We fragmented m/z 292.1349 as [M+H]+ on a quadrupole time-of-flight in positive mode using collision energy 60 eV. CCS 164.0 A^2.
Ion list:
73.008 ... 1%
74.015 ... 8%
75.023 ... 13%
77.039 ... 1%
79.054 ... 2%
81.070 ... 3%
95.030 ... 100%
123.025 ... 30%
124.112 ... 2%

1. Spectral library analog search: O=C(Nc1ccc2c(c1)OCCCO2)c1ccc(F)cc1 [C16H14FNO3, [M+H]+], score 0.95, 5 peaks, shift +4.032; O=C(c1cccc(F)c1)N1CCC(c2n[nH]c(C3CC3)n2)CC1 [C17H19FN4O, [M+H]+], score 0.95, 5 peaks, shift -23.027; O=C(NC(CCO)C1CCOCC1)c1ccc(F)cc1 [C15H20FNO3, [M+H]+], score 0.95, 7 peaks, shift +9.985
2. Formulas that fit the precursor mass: C16H18FNO3 (+1.9 ppm), C13H23Cl2N3 (+2.5 ppm), C11H19ClFN5O (+4.8 ppm), C10H19FN5O2P (+5.4 ppm), C10H20F3NO5 (-6.0 ppm); 22 CHNOPSFCl formulas within 10 ppm
3. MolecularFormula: C16H18FNO3
4. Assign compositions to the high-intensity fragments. 123.025 C7H4FO+, 95.030 C6H4F+, 75.023 C6H3+, 74.015 C6H2+
5. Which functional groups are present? carboxylic acid, amide, benzene ring, pyrrolidine, aryl fluoride
6. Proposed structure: O=C(O)C1CC2CCCCC2N1C(=O)c1cccc(F)c1
